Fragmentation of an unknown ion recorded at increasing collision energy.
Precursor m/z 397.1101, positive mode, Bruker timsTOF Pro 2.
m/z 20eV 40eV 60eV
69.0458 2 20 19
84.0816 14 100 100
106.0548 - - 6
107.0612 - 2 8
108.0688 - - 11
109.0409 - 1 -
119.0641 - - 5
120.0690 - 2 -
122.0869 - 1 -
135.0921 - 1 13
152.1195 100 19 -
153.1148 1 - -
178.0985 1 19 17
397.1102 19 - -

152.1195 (C8H14N3+) rules the low-energy spectrum, and 84.0816 (C5H10N+) rules the high-energy one.
1. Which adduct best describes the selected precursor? [M+H]+
2. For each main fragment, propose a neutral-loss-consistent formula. 152.1195 C8H14N3+; 135.0921 C8H11N2+; 108.0688 C6H8N2+; 84.0816 C5H10N+; 69.0458 C3H5N2+
3. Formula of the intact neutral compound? C17H21ClN4O3S
4. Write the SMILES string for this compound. N1(C(=O)NCc2ccc(S(C)(=O)=O)c(Cl)c2)CCCCC1c1ncc[nH]1
